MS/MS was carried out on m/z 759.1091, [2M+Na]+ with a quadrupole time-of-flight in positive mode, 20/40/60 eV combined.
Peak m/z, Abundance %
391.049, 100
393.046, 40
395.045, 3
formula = C16H17ClN2O4S
